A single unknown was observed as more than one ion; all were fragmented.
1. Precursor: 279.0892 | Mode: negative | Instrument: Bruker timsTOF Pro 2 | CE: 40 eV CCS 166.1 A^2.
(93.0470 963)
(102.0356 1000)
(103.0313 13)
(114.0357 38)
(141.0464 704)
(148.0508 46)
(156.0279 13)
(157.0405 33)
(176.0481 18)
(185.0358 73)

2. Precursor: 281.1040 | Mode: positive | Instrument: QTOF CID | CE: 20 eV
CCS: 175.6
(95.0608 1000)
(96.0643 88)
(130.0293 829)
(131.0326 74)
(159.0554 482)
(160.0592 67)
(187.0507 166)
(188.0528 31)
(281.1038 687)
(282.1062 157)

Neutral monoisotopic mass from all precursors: 280.0965 from 279.0892 as [M-H]-, 280.0967 from 281.1040 as [M+H]+.
Q: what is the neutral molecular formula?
C15H12N4O2
Major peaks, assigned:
from the [M-H]- precursor, 185.0358 C10H5N2O2-; 148.0508 C7H6N3O-; 141.0464 C9H5N2-; 102.0356 C7H4N-; 93.0470 C5H5N2-
Resolved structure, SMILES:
C(NC(=O)c1ccc(C#N)cc1)C(=O)Nc1cccnc1
